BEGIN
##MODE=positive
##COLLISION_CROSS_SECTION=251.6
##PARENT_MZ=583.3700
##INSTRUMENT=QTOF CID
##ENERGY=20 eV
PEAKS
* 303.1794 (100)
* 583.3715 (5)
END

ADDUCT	[2M+Na]+
FORMULA	C14H24N4O2
FRAGMENTS	303.1794 C14H24N4NaO2+
